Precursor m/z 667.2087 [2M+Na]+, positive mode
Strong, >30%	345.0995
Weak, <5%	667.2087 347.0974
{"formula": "C14H18N4O3S", "rdbe": "8", "instrument": "Bruker timsTOF Pro 2", "collision_energy": "20 eV", "ccs": "253.6"}
